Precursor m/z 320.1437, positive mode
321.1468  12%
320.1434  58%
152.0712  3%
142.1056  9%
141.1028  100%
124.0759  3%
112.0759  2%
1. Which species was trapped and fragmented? [M+H]+
2. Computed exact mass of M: 319.1354
3. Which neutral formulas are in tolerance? C14H26NO3PS (-2.1 ppm), C16H21N3O2S (+3.1 ppm), C8H20ClF2N7O2 (+9.1 ppm); 43 CHNOPSFCl formulas within 10 ppm
4. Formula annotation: C16H21N3O2S
5. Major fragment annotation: 152.0712 C8H10NO2+, 141.1028 C7H13N2O+, 124.0759 C7H10NO+
6. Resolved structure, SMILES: N1(C(=O)CN2CC(C)C(C(N)=O)C2)CCSc2ccccc21
7. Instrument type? Bruker timsTOF Pro 2
8. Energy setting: 20 eV
9. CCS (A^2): 175.6
